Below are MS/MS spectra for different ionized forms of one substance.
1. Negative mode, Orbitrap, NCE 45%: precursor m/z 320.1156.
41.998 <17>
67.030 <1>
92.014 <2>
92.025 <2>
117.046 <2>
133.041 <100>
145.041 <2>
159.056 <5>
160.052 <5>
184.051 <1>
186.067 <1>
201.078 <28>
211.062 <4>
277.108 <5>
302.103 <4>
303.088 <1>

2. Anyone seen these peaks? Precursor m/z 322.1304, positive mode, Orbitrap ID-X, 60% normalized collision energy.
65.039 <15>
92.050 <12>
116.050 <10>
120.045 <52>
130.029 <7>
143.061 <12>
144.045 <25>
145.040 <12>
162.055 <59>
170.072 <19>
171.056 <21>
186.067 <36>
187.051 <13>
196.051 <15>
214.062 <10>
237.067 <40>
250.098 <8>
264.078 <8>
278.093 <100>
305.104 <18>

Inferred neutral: 321.1229 from 320.1156 as [M-H]-, 321.1231 from 322.1304 as [M+H]+
State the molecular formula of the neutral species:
C17H15N5O2
Propose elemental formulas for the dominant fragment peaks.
from the [M+H]+ precursor, 305.104 C17H13N4O2+; 186.067 C10H8N3O+; 171.056 C10H7N2O+; 170.072 C10H8N3+; 120.045 C7H6NO+
Annotated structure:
NC(=O)c1ccccc1Nc1ccnc(Nc2cccc(O)c2)n1
